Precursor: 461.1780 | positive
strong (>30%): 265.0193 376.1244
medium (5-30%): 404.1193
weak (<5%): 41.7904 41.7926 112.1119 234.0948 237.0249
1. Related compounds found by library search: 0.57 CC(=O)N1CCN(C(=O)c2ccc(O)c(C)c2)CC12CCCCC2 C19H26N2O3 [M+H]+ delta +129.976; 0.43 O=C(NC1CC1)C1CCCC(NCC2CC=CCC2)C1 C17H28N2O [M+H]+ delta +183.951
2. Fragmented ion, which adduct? [M+H]+
3. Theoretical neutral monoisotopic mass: 460.1700
4. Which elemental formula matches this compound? C23H29ClN4O2S
5. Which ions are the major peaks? 404.1193 C20H23ClN3O2S+; 376.1244 C19H23ClN3OS+; 265.0193 C12H10ClN2OS+; 237.0249 C11H10ClN2S+
6. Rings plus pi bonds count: 11
7. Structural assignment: Cc1ncc(Cl)cc1NCc1ccc(C(=O)NC(CC2CCCC2)C(=O)NC2CC2)s1
8. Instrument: Orbitrap ID-X
9. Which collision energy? NCE 30
